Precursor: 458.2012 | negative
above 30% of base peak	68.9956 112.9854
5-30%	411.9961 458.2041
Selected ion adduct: [M+Cl]-
Candidate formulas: C25H30FN3O2 (-1.0 ppm), C28H29N3O (+1.7 ppm), C21H39Cl2NO3 (+2.6 ppm); 35 CHNOPSFCl formulas within 5 ppm
Deduce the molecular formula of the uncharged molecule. C25H30FN3O2
Which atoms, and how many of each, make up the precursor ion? C25H30ClFN3O2-
MS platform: Orbitrap ID-X, MSn scans merged into one pseudo-MS2
Collision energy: NCE 15/20/40/60 merged
